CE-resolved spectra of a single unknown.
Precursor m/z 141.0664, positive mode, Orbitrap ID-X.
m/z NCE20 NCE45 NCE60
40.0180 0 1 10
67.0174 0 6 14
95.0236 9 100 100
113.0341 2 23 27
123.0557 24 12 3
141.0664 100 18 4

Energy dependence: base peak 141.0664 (C6H9N2O2+) at low CE -> 95.0236 (C4H3N2O+) at high CE.
1. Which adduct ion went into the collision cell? [M+H]+
2. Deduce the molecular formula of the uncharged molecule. C6H8N2O2
3. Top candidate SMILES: CCn1ccc(C(=O)O)n1
